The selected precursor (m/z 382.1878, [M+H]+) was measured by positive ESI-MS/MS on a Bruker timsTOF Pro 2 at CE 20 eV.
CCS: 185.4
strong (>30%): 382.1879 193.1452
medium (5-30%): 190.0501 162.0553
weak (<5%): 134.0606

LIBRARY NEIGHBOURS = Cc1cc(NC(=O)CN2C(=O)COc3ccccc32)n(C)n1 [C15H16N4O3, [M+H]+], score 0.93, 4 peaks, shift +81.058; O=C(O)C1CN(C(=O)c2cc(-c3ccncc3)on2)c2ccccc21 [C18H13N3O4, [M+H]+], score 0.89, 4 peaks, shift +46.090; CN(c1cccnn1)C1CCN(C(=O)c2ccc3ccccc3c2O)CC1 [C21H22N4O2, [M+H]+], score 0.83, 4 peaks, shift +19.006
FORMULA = C20H23N5O3
FRAGMENTS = 193.1452 C10H17N4+; 190.0501 C10H8NO3+; 162.0553 C9H8NO2+
GROUPS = amide, lactam, benzene ring, piperidine
SMILES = O=C(CN1C(=O)COc2ccccc21)N1CCCC(c2n[nH]c(C3CC3)n2)C1
NAME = 4-{2-[3-(5-cyclopropyl-1H-1,2,4-triazol-3-yl)piperidin-1-yl]-2-oxoethyl}-3,4-dihydro-2H-1,4-benzoxazin-3-one
